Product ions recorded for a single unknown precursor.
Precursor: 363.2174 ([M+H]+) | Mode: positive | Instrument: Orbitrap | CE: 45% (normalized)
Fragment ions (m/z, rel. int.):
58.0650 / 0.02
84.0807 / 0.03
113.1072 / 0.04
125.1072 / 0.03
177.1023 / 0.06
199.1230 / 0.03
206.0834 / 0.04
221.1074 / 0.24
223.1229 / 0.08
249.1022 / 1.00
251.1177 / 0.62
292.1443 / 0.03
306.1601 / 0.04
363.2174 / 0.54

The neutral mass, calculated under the [M+H]+ assumption, is 363.2174 - 1.0073 = 362.2101 Da.
5 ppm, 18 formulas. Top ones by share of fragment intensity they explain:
C12H24F2N10O -0.4 ppm, 98%
C14H27F5N4O -1.0 ppm, 91%
C22H26N4O -1.5 ppm, 100%
C14H28ClFN8 -2.3 ppm, 83%
Fragment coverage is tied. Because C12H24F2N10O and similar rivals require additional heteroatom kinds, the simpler C22H26N4O is chosen (-1.5 ppm; RDBE 12).
Annotated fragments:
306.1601 C19H20N3O+, loss of C3H7N
251.1177 C16H15N2O+, loss of C6H12N2
249.1022 C16H13N2O+, loss of C6H14N2
223.1229 C15H15N2+, loss of C7H12N2O
221.1074 C15H13N2+, loss of C7H14N2O
206.0834 C14H10N2+, loss of C8H17N2O
113.1072 C6H13N2+, loss of C16H14N2O
Substructure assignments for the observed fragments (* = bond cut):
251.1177 *C(=O)c1ccc2nc(-c3ccc(CC)cc3)cn2c1
249.1022 *C(=O)c1ccc2nc(-c3ccc(CC)cc3)cn2c1
223.1229 *c1ccc2nc(-c3ccc(CC)cc3)cn2c1
221.1074 *c1ccc2nc(-c3ccc(CC)cc3)cn2c1
The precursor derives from 1-[2-(4-ETHYLPHENYL)IMIDAZO[1,2-A]PYRIDINE-6-CARBONYL]-4-METHYL-1,4-DIAZEPANE (C22H26N4O), SMILES CCc1ccc(-c2cn3cc(C(=O)N4CCCN(C)CC4)ccc3n2)cc1.
